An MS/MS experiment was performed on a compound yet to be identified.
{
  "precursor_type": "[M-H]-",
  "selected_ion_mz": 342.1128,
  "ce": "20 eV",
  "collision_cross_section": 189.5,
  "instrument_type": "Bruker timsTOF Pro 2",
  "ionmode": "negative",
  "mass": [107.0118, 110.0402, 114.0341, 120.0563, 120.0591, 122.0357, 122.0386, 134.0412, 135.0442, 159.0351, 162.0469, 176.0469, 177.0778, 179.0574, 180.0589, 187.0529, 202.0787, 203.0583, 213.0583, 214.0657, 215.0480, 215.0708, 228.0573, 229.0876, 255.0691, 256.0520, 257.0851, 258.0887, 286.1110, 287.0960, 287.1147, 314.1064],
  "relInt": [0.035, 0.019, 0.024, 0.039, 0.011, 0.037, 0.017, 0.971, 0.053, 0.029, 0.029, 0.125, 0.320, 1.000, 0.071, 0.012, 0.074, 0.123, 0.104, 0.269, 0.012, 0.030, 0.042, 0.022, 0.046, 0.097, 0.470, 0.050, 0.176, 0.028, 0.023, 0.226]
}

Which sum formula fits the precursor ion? C15H13FN7O2-
Which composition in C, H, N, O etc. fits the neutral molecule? C15H14FN7O2
Which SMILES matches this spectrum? CNC(=O)Cn1cc(NC(=O)c2cn(-c3ccc(F)cc3)nn2)cn1
Compound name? 1-(4-fluorophenyl)-N-{1-[(methylcarbamoyl)methyl]-1H-pyrazol-4-yl}-1H-1,2,3-triazole-4-carboxamide
